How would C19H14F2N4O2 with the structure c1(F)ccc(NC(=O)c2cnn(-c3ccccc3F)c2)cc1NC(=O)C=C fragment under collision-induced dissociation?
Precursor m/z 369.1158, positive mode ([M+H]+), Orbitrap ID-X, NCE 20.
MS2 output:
MAJOR (above 30% of base peak): 163.067 [C9H8FN2+]
MODERATE (5-30%): 369.117 [C19H15F2N4O2+],189.046 [C10H6FN2O+]
MINOR (below 5%): 351.106 [C19H13F2N4O+],207.057 [C10H8FN2O2+]
